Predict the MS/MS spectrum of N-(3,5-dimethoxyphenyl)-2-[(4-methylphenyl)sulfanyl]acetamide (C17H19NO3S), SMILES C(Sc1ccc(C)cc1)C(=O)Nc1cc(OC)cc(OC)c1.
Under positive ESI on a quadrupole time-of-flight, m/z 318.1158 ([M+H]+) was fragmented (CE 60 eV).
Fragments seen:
5-30%: 93.057 [C6H7N+],93.070 [C7H9+],94.065 [C6H8N+],110.060 [C6H8NO+],122.060 [C7H8NO+],123.068 [C7H9NO+],137.042 [C8H9S+],139.063 [C7H9NO2+]
above 30% of base peak: 77.038 [C6H5+],82.065,91.054 [C7H7+],96.044,111.068 [C6H9NO+],122.036 [C7H6O2+],124.076 [C7H10NO+],154.086 [C8H12NO2+]
